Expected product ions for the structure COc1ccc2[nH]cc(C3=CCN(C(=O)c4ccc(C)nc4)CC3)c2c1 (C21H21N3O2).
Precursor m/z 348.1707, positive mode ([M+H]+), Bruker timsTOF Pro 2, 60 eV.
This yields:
78.0346 5
92.0500 42
93.0576 75
94.0655 32
104.0507 5
119.0607 4
121.0766 57
122.0610 46
131.0608 20
134.0488 5
137.0722 4
148.0635 5
149.0710 100
160.0743 14
183.0929 7
184.1007 7
196.0769 5
198.0900 5
211.0880 15
